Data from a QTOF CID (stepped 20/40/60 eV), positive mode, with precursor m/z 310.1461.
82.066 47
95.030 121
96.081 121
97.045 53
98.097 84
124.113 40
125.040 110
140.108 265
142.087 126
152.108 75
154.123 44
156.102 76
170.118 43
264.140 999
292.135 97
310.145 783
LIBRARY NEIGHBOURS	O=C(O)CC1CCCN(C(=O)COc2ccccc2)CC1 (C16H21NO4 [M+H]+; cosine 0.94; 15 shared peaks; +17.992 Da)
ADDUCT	[M+H]+
FORMULA	C16H20FNO4
FRAGMENTS	264.140 C15H19FNO2+; 142.087 C7H12NO2+; 140.108 C8H14NO+
SMILES	O=C(O)CC1CCCN(C(=O)COc2cccc(F)c2)CC1
NAME	2-{1-[2-(3-fluorophenoxy)acetyl]azepan-4-yl}acetic acid
